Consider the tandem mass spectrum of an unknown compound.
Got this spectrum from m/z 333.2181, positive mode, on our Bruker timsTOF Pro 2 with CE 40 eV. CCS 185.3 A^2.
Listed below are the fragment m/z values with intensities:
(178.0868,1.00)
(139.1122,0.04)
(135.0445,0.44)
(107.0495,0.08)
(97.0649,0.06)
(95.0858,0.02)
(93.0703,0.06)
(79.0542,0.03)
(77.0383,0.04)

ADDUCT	[M+H]+
FORMULA	C19H28N2O3
SMILES	c1(OC)cccc(C(=O)NCCNC2C3CCCOC3C2(C)C)c1
